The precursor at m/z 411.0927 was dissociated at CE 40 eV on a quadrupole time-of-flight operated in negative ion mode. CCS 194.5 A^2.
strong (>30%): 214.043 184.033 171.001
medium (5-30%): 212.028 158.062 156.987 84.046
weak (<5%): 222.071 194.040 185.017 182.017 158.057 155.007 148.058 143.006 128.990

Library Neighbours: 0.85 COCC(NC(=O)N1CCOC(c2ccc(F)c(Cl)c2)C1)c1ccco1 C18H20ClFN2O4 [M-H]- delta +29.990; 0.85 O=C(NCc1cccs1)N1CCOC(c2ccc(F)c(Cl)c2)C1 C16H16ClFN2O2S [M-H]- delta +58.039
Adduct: [M+HCOO]-
Formula: C18H17ClF2N2O2
Fragments: 184.033 C9H8ClFN-, 156.987 C7H3ClFO-, 84.046 C4H6NO-
Rdbe: 10
Smiles: O=C(NCc1ccccc1F)N1CCOC(c2ccc(F)c(Cl)c2)C1
